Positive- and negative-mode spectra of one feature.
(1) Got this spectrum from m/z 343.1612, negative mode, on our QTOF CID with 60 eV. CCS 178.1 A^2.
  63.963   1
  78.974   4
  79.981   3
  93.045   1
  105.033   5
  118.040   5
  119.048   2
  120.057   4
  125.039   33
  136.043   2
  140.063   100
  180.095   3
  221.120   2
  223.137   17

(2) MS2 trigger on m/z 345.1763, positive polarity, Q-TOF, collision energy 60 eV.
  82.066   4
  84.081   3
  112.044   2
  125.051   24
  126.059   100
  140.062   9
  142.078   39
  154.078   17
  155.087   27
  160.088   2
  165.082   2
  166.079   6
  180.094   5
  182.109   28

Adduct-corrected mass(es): 344.1685 from 343.1612 as [M-H]-; 344.1690 from 345.1763 as [M+H]+.
- Formula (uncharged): C15H25FN4O2S
- Which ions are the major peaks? from the [M+H]+ precursor, 182.109 C9H13FN3+; 154.078 C7H9FN3+; 142.078 C6H9FN3+; 140.062 C6H7FN3+; 125.051 C6H6FN2+
- Identify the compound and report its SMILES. CCCCS(=O)(=O)N1CCC(CNc2ncnc(CC)c2F)C1
- Annotated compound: N-{[1-(butane-1-sulfonyl)pyrrolidin-3-yl]methyl}-6-ethyl-5-fluoropyrimidin-4-amine
